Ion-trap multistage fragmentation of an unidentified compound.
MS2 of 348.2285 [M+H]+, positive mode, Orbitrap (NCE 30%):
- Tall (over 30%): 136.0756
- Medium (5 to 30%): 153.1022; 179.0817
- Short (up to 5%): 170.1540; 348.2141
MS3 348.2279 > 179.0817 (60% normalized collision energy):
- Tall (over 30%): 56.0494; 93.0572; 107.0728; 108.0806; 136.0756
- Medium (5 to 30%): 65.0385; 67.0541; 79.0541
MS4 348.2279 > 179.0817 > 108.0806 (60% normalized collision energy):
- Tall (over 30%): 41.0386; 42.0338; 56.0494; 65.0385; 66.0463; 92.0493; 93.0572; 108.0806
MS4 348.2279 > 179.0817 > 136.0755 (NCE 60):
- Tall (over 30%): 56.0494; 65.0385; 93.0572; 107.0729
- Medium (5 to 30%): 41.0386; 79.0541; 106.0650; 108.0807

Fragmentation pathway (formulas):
C19H30N3O3+ -(C10H19NO)-> C9H11N2O2+ -(C2HNO2)-> C7H10N+
C19H30N3O3+ -(C10H19NO)-> C9H11N2O2+ -(CHNO)-> C8H10NO+
What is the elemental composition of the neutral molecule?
C19H29N3O3
Translate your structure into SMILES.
Cc1ccc(CNC(=O)NC2CCC3(CCOCC3)CC2)c(=O)n1C
